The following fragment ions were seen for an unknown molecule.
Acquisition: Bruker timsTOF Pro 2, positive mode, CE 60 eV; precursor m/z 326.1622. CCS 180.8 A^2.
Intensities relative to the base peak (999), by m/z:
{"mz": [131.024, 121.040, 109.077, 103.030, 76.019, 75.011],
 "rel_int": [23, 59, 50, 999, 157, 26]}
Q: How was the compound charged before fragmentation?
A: [M+H]+
Q: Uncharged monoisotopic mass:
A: 325.1539
Q: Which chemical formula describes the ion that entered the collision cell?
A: C17H20N5O2+
Q: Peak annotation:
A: 121.040 C6H5N2O+; 103.030 C6H3N2+; 76.019 C5H2N+
Q: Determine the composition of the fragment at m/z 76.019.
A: C5H2N+
Q: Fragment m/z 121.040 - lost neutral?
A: C11H15N3O
Q: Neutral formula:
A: C17H19N5O2
Q: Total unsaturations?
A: 11
Q: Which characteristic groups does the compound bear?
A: amide, nitrile, pyridine, piperidine
Q: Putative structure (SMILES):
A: CC(C)c1nc(C2CCCN(C(=O)c3ccc(C#N)cn3)C2)no1
